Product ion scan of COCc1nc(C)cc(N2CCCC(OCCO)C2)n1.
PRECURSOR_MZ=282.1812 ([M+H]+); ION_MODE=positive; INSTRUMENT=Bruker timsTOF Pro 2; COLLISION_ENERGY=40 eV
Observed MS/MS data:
MZ 80.0500 INT 0.09 [C5H6N+];
MZ 82.0656 INT 1.00 [C5H8N+];
MZ 93.0454 INT 0.06 [C5H5N2+];
MZ 107.0608 INT 0.35 [C6H7N2+];
MZ 119.0609 INT 0.09 [C7H7N2+];
MZ 120.0813 INT 0.05;
MZ 134.0967 INT 0.06;
MZ 147.0897 INT 0.15;
MZ 149.0962 INT 0.10;
MZ 160.0877 INT 0.11 [C9H10N3+];
MZ 161.0965 INT 0.09;
MZ 162.1029 INT 0.06 [C9H12N3+];
MZ 166.0978 INT 0.14 [C8H12N3O+];
MZ 188.1185 INT 0.26 [C11H14N3+];
MZ 189.1259 INT 0.23;
MZ 192.1134 INT 0.19 [C10H14N3O+];
MZ 220.1447 INT 0.51 [C12H18N3O+];
MZ 222.1243 INT 0.05 [C11H16N3O2+];
MZ 250.1553 INT 0.10 [C13H20N3O2+];
MZ 282.1816 INT 0.23 [C14H24N3O3+]
CCS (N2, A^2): 165.4
